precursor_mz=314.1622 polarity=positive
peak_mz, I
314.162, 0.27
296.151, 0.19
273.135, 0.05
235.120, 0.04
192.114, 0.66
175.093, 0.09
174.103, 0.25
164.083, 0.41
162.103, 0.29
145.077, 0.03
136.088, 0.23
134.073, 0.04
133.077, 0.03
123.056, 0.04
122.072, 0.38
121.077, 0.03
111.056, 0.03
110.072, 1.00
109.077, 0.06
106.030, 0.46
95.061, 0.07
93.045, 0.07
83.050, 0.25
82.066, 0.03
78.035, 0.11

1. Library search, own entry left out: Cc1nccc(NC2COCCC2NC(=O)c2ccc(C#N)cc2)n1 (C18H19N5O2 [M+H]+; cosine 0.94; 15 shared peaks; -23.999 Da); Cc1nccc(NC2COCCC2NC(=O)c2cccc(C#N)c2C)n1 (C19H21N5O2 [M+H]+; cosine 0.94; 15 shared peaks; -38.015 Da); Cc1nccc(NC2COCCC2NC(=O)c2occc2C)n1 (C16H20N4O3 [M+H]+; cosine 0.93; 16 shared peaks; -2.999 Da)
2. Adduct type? [M+H]+
3. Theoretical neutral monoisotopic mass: 313.1539
4. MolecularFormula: C16H19N5O2
5. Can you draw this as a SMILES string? Cc1nccc(NC2COCCC2NC(=O)c2ccncc2)n1
6. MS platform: Bruker timsTOF Pro 2
7. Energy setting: 40 eV
